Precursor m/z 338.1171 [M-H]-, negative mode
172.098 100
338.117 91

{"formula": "C17H22ClNO4", "precursor_ion": "C17H21ClNO4-", "smiles": "Cc1cccc(CC(=O)NCC(C(=O)O)C2CCOCC2)c1Cl", "instrument": "Bruker timsTOF Pro 2", "collision_energy": "20 eV", "ccs": "180.9"}
